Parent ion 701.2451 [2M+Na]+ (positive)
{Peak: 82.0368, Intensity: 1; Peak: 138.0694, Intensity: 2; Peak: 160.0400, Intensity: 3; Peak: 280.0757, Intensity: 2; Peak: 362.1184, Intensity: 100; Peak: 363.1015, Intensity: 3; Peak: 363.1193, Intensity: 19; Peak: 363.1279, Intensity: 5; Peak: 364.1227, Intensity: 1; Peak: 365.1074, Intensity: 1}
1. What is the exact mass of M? 339.1271
2. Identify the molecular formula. C20H18FNO3
3. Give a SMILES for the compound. c1ccc(CN(Cc2ccc(F)cc2)C(=O)COc2ccccc2)o1
4. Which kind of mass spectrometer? Bruker timsTOF Pro 2
5. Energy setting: 60 eV
6. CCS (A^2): 264.1
